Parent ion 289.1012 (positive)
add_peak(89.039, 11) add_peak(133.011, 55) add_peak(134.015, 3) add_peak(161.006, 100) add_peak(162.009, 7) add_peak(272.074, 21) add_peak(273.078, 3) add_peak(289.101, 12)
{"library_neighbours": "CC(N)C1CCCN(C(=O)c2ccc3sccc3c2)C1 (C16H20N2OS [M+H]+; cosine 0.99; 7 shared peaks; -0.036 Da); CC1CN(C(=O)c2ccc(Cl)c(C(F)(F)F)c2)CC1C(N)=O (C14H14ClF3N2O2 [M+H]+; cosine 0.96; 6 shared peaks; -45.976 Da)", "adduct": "[M+H]+", "candidate_formulas": "C12H17FN2O3S (-1.6 ppm), C15H16N2O2S (+2.3 ppm), C10H17ClN6S (+5.3 ppm), C7H12F4N6O2 (-6.5 ppm); 42 CHNOPSFCl formulas within 10 ppm", "formula": "C15H16N2O2S", "fragments": "272.074 C15H14NO2S+, 161.006 C9H5OS+, 133.011 C8H5S+", "smiles": "NC(=O)C1CCCN(C(=O)c2ccc3sccc3c2)C1", "instrument": "Bruker timsTOF Pro 2", "collision_energy": "20/40/60 eV combined", "ccs": "234.7"}
